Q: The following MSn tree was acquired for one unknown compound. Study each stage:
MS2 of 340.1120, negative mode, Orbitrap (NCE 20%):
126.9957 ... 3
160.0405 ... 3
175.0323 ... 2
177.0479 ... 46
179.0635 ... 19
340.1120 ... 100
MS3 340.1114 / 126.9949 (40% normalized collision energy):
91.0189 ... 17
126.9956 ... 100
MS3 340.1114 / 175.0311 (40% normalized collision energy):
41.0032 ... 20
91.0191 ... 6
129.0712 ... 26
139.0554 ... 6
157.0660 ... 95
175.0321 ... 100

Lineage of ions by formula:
C20H19ClNO2-, minus C9H11NO2 gives C11H8Cl-
Adduct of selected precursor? [M-H]-. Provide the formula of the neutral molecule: C20H20ClNO2. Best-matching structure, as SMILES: C1CCC(C(=O)Nc2cccc(C(C)=O)c2)(c2ccc(Cl)cc2)C1.
